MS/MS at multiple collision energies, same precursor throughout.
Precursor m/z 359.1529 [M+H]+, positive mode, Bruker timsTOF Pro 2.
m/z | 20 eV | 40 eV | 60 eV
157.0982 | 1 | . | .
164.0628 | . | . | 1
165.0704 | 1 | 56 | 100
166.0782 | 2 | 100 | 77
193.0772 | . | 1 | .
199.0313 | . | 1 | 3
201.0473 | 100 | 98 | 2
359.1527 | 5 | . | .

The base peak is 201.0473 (C13H10Cl+) when the collision energy is low and 165.0704 (C13H9+) when it is high.
Which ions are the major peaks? 201.0473 C13H10Cl+, 166.0782 C13H10+, 165.0704 C13H9+. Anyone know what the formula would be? C20H23ClN2O2. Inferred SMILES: C1CN(CCC(=O)O)CCN1C(c1ccccc1)c1ccccc1Cl. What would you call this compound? 3-{4-[(2-chlorophenyl)(phenyl)methyl]piperazin-1-yl}propanoic acid.
